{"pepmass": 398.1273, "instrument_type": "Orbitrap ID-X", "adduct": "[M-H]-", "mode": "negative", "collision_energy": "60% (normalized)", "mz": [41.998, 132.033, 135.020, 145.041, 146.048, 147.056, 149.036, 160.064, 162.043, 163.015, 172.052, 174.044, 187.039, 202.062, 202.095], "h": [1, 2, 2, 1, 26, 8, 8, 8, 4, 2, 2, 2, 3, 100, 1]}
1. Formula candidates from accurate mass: C21H22ClN3O3 (-1.0 ppm), C17H26ClF3NO2P (+1.0 ppm), C12H24F3NO10 (-1.6 ppm); 67 CHNOPSFCl formulas within 5 ppm
2. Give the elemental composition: C21H22ClN3O3
3. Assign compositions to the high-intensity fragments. 202.062 C10H8N3O2-, 147.056 C8H7N2O-
4. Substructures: amide, benzene ring, imidazole, aryl chloride
5. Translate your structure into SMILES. Cn1c(=O)[nH]c2ccc(C(=O)NCC3(c4ccccc4Cl)CCOCC3)cc21
